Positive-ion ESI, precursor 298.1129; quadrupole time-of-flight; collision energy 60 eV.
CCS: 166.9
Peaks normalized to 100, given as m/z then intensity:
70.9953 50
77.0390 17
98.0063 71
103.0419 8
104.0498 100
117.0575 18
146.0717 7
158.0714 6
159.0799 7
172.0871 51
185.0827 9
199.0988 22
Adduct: [M+H]+
Precursor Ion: C15H16N5S+
Diagnostic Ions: 77.0390 = phenyl
Formula: C15H15N5S
Smiles: c1ccc(-c2nnc3n2CCN(Cc2cscn2)C3)cc1
